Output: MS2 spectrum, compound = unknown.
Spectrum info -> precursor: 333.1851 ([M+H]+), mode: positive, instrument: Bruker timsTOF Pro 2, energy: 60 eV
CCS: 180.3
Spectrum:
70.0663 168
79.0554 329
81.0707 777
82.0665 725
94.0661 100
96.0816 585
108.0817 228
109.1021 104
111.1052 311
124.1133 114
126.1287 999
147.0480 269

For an [M+H]+ ion, the uncharged species has mass 333.1851 - 1.0073 = 332.1778 Da.
Candidates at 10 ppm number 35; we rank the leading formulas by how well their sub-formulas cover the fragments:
C15H28N2O4S +2.5 ppm, 85%
C13H25FN6OS -4.9 ppm, 85%
C19H20N6 +8.7 ppm, 79%
Equal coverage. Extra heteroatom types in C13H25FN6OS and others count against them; C15H28N2O4S stands (+2.5 ppm, RDBE 3).
Subformula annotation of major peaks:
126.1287 C8H16N+, loss of C7H13NO4S
96.0816 C6H10N+, loss of C9H19NO4S
82.0665 C5H8N+, loss of C10H21NO4S
81.0707 C6H9+, loss of C9H20N2O4S
79.0554 C6H7+, loss of C9H22N2O4S
The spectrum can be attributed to N-[(1,1-dioxo-1lambda6-thian-3-yl)methyl]-2,2,6,6-tetramethylmorpholine-4-carboxamide, C15H28N2O4S, CC1(C)CN(C(=O)NCC2CCCS(=O)(=O)C2)CC(C)(C)O1.
